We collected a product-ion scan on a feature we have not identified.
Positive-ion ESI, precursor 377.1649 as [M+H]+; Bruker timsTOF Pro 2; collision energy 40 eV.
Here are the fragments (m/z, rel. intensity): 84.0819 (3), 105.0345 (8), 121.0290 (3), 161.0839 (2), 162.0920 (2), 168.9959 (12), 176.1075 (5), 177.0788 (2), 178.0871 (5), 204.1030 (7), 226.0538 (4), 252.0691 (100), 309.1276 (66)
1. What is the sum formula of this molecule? C18H24N4O3S
2. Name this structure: N-[3-(1H-imidazol-1-yl)propyl]-3-(piperidine-1-sulfonyl)benzamide
3. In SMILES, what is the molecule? O=C(NCCCn1ccnc1)c1cccc(S(=O)(=O)N2CCCCC2)c1
